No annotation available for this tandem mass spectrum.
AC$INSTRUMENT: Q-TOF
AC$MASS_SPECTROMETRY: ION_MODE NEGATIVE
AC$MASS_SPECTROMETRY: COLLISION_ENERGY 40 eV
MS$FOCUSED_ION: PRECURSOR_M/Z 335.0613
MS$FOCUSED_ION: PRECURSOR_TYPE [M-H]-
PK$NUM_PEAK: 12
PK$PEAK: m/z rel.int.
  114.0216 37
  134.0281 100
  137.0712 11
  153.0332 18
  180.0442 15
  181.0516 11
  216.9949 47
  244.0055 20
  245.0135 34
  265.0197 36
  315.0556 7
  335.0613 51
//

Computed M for [M-H]-: 335.0613 + 1.0073 = 336.0686
How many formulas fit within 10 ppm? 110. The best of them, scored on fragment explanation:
C14H13FN4O3S -2.0 ppm, 100%
C15H14FN2O4P +3.1 ppm, 100%
C14H10F6N2O -3.4 ppm, 100%
Although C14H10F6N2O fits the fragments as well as C14H13FN4O3S does, the formula is C14H13FN4O3S (-2.0 ppm, RDBE 10).
Proposed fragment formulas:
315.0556 C14H11N4O3S-, loss of hydrogen fluoride (FH)
265.0197 C10H6FN4O2S-, loss of C4H6O
245.0135 C10H5N4O2S-, loss of C4H7FO
137.0712 C7H9N2O-, loss of C7H3FN2O2S
In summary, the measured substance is N#Cc1ccc(F)c(NS(=O)(=O)c2cnn(C3CCOC3)c2)c1, of composition C14H13FN4O3S.
